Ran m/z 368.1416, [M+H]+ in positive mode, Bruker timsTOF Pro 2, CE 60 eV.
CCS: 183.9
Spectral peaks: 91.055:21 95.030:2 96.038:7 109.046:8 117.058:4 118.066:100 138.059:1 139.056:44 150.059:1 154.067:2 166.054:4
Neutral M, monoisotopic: 367.1332
Precursor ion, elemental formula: C20H19FN3O3+
Interpreted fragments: 166.054 C8H7FN2O+; 139.056 C8H8FO+; 109.046 C7H6F+
Formula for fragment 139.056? C8H8FO+
Suggest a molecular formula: C20H18FN3O3
Any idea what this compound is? 1-[(2S)-2-{3-[(2-fluoro-4-methoxyphenyl)methyl]-1,2,4-oxadiazol-5-yl}-2,3-dihydro-1H-indol-1-yl]ethan-1-one
Identify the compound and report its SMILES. COc1ccc(Cc2noc(C3Cc4ccccc4N3C(C)=O)n2)c(F)c1
